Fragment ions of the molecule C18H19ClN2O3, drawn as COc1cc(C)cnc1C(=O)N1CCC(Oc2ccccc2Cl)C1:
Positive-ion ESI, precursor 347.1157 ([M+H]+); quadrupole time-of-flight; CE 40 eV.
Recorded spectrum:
65.039 2
92.050 100
122.060 30
150.055 19
Ion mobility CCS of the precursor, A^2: 177.3
